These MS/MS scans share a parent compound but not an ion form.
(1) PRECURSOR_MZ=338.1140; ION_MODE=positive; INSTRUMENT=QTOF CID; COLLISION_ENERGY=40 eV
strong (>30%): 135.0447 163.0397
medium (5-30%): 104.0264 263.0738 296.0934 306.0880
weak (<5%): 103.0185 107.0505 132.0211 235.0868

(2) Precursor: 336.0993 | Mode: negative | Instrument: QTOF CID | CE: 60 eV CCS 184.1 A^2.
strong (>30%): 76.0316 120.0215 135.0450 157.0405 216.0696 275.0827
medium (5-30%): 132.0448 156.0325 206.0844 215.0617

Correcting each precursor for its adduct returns 337.1067 from 338.1140 as [M+H]+, 337.1066 from 336.0993 as [M-H]-.
- Molecular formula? C18H15N3O4
- Propose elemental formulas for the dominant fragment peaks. from the [M-H]- precursor, 157.0405 C9H5N2O-; 135.0450 C8H7O2-; 132.0448 C8H6NO-; 76.0316 C6H4-
- Give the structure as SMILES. C(=O)(OC)c1ccc(C(=O)Nc2ccc(-c3nnco3)cc2C)cc1
